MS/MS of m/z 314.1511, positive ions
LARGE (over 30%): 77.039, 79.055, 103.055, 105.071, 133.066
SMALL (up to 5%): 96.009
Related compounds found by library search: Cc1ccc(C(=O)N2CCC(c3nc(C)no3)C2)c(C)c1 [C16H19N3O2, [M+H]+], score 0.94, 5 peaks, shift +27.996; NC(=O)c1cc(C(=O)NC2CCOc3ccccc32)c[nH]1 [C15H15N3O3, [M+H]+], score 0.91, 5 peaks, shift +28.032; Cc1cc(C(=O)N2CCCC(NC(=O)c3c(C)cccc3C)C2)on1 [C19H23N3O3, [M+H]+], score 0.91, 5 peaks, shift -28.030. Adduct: [M+H]+. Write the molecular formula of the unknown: C17H19N3O3. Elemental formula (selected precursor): C17H20N3O3+. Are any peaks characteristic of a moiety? 77.039 = phenyl. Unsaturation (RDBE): 10. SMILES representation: O=C(c1ccc(CC)cc1)N1CCN(C(=O)c2ccon2)CC1. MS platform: Bruker timsTOF Pro 2. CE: 60 eV. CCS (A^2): 178.0.
